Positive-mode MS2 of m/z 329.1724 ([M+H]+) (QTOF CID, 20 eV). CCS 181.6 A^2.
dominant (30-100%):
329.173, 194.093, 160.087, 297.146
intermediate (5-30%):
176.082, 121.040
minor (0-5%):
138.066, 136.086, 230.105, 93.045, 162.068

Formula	C16H20N6O2
Precursor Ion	C16H21N6O2+
Fragments	297.146 C15H17N6O+; 194.093 C9H12N3O2+; 176.082 C9H10N3O+; 160.087 C9H10N3+; 121.040 C6H5N2O+
Groups	amide; methoxy; pyrrolidine
Smiles	COC1CC(c2nc(C3CC3)n[nH]2)N(C(=O)c2cnc(C)cn2)C1
Name	2-[(2S,4R)-2-(3-cyclopropyl-1H-1,2,4-triazol-5-yl)-4-methoxypyrrolidine-1-carbonyl]-5-methylpyrazine
